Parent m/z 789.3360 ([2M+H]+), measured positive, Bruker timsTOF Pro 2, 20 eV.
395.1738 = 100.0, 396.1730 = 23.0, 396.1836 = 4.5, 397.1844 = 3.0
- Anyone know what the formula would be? C21H22N4O4
- Proposed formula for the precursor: C42H45N8O8+
- Determine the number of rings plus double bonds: 13
